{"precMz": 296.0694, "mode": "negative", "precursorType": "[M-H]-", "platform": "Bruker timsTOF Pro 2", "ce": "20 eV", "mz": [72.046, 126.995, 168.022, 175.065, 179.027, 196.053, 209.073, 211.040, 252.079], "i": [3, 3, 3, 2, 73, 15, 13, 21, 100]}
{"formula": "C14H16ClNO4", "smiles": "CC(C(=O)O)C(=O)NC1CCCOc2cc(Cl)ccc21"}
